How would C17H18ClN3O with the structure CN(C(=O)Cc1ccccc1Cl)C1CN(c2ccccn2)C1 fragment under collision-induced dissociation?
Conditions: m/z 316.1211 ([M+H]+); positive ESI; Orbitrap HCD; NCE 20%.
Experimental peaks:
strong (>30%): 133.0759 316.1210
medium (5-30%): 164.1183
weak (<5%): 166.0419 298.1108
